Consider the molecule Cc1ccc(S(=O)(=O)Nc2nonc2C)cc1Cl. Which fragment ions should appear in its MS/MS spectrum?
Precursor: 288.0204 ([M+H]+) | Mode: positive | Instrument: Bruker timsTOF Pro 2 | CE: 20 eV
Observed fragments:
288.0198 | 14
230.9982 | 20
209.0483 | 3
188.9777 | 100
153.0234 | 5
125.0152 | 25
Collision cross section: 159.8
